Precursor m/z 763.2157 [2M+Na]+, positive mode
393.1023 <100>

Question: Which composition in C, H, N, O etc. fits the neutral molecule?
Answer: C17H17F3N2O4
Question: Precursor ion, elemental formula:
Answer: C34H34F6N4NaO8+
Question: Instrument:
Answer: Bruker timsTOF Pro 2
Question: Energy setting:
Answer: 20 eV
Question: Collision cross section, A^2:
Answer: 250.6
